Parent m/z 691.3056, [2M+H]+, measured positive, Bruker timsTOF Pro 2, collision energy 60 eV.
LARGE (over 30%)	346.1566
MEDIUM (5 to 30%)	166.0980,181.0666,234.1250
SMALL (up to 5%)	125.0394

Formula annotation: C18H20FN3O3. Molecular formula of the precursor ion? C36H41F2N6O6+. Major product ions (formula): 346.1566 C18H21FN3O3+, 166.0980 C8H12N3O+. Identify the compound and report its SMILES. C(=O)(CCCc1ccc(O)c(F)c1)N1CCc2nn(C)c(=O)cc2C1. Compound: 6-[4-(3-fluoro-4-hydroxyphenyl)butanoyl]-2-methyl-2H,3H,5H,6H,7H,8H-pyrido[4,3-c]pyridazin-3-one.
